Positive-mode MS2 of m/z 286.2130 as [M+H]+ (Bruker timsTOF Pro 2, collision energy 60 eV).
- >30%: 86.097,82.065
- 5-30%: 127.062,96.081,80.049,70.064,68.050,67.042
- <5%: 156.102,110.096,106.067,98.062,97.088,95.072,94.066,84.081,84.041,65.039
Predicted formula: C14H27N3O3
Ring/double-bond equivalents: 3
What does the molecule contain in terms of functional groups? carboxylic acid; amide; tertiary amine
Assigned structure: CCN(CC(=O)O)C1CC(NC(=O)CN(C)C(C)C)C1
